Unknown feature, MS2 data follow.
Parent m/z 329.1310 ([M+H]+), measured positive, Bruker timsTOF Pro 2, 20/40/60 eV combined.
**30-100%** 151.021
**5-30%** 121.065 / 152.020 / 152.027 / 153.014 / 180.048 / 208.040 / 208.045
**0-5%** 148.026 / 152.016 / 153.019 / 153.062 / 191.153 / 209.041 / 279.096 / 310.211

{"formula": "C18H20N2O2S", "name": "2-({4H,5H,6H-cyclopenta[b]thiophen-2-yl}formamido)-N-(2-ethylphenyl)acetamide", "smiles": "CCc1ccccc1NC(=O)CNC(=O)c1cc2c(s1)CCC2"}
